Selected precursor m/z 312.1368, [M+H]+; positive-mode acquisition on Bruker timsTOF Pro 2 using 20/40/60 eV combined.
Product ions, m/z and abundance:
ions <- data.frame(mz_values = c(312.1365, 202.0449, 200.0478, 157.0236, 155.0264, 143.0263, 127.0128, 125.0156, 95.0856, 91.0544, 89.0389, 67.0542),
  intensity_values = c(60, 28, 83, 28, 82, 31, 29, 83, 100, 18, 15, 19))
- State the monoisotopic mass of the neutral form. 311.1288
- Possible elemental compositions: C16H22ClNO3 (+2.3 ppm), C14H18F5NO (-4.3 ppm), C14H18FN3O4 (+4.5 ppm), C12H20F3N3OS (+5.2 ppm), C9H16F3N7O2 (-7.2 ppm); 34 CHNOPSFCl formulas within 10 ppm
- What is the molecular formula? C16H22ClNO3
- Which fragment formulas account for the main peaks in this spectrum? 200.0478 C9H11ClNO2+; 155.0264 C8H8ClO+; 143.0263 C7H8ClO+; 125.0156 C7H6Cl+; 95.0856 C7H11+
- From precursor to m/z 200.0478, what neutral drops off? C7H12O
- What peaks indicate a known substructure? 125.0156 = chlorobenzyl
- Proposed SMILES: Cc1c(Cl)cccc1OCC(=O)NC1CCC(CO)CC1
